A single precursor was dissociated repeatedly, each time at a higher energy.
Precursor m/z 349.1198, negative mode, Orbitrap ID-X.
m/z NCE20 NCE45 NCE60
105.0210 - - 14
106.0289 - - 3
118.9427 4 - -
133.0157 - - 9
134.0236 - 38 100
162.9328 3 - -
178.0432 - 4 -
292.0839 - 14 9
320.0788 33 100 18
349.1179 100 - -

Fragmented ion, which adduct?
[M-H]-
Fragment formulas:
320.0788 C18H12N2O4-, 292.0839 C17H12N2O3-
What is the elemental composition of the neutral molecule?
C20H18N2O4
Assigned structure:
C(C)Oc1cccc(-c2nc3c(c(=O)[nH]2)Cc2cccc(C)c2O3)c1O
